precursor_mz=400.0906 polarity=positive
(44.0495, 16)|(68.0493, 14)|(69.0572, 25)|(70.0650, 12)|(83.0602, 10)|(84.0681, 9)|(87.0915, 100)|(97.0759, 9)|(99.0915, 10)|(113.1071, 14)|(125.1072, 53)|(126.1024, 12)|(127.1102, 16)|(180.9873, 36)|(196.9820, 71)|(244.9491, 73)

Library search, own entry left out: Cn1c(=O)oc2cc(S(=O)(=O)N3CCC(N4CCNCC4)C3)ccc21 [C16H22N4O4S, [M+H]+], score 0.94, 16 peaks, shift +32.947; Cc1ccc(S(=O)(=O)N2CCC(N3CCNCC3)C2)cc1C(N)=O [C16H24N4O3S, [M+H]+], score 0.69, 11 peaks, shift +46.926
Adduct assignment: [M+H]+
Neutral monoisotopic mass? 399.0842
Which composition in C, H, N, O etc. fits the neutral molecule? C17H22ClN3O2S2
Please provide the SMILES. Cc1sc2ccc(Cl)cc2c1S(=O)(=O)N1CCC(N2CCNCC2)C1
Which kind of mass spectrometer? Orbitrap ID-X
Which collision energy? NCE 45
